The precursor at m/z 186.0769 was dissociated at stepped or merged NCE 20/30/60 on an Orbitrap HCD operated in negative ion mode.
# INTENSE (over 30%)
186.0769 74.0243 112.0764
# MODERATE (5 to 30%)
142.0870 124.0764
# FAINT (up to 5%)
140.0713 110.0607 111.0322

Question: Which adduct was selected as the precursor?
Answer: [M-H]-
Question: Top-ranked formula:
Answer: C8H13NO4
Question: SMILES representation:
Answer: O=C(O)CNC(=O)C1CCOCC1
